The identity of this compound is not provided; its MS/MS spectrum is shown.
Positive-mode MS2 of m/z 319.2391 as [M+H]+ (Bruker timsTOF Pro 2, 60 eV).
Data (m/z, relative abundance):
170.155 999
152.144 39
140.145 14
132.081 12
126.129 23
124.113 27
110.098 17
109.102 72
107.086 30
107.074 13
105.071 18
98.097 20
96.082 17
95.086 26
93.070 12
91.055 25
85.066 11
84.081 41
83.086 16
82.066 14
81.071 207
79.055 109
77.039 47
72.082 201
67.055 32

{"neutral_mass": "318.2307", "precursor_ion": "C19H31N2O2+", "diagnostic_ions": "77.039 = phenyl", "formula": "C19H30N2O2", "rdbe": "6", "smiles": "Cc1ccc(NC(=O)C(C)N2CCCC(CCO)CC2)cc1C", "name": "N-(3,4-dimethylphenyl)-2-[4-(2-hydroxyethyl)azepan-1-yl]propanamide"}
